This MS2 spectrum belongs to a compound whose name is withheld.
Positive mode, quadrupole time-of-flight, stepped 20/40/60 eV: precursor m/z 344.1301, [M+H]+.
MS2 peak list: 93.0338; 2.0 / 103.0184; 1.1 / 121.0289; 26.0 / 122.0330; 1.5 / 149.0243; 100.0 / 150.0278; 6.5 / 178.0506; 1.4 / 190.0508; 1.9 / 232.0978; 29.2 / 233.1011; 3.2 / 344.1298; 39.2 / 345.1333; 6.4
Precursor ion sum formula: C19H19FNO4+. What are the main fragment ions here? 121.0289 C7H5O2+. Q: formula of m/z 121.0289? C7H5O2+. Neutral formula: C19H18FNO4. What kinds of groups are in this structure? carboxylic acid; amide; benzene ring; piperidine; aryl fluoride. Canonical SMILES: O=C(c1cccc(C(=O)O)c1)N1CCC(Oc2ccc(F)cc2)CC1.
